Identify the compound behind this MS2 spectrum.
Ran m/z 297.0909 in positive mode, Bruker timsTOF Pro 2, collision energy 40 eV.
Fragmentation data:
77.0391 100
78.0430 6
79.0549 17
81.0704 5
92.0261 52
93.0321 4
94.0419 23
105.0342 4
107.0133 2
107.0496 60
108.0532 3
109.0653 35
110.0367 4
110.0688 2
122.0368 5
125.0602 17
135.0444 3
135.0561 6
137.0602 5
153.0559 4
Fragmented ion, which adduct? [M+H]+. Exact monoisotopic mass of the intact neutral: 296.0831. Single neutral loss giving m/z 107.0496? C6H10N2O3S. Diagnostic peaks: 77.0391 = phenyl. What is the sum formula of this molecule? C13H16N2O4S. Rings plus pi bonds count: 7. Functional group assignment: methoxy; benzene ring; pyrazole. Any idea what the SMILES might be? COc1ccc(OC)c(S(=O)(=O)n2nc(C)cc2C)c1. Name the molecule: 1-(2,5-dimethoxybenzenesulfonyl)-3,5-dimethyl-1H-pyrazole.
